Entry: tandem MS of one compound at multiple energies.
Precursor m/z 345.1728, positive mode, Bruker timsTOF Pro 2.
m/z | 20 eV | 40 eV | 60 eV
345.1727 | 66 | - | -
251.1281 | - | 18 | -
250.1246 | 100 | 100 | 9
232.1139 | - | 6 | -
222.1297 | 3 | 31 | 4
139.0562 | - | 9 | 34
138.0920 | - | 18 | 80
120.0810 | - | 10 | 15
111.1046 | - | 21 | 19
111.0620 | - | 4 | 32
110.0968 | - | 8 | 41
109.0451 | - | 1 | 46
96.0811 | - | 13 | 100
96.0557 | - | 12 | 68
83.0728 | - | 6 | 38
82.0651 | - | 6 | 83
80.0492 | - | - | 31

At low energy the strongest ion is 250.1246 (C14H17FNO2+), but at high energy 96.0811 (C6H10N+) outgrows it.
Which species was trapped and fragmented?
[M+H]+
Which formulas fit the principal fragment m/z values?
250.1246 C14H17FNO2+; 222.1297 C13H17FNO+; 139.0562 C8H8FO+; 120.0810 C8H10N+; 111.1046 C7H13N+; 111.0620 C7H8F+; 110.0968 C7H12N+; 109.0451 C7H6F+
What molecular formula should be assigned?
C18H21FN4O2
Give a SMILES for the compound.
O=C(Nc1ncccn1)C1CCN(CCOc2cccc(F)c2)CC1
